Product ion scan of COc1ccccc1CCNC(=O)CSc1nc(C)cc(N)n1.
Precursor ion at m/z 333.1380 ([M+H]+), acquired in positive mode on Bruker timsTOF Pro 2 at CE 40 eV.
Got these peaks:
m/z 95.0608; 22 | 135.0810; 3 | 154.0441; 100 | 182.0392; 33.
CCS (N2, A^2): 179.8
